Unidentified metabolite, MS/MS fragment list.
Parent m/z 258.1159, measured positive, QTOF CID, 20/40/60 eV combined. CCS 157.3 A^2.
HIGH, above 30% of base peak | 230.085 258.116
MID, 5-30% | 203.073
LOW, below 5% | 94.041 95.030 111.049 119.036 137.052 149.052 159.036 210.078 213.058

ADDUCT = [M+H]+
FORMULA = C13H12FN5
SMILES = CCn1cnc2c(Nc3ccc(F)cc3)ncnc21
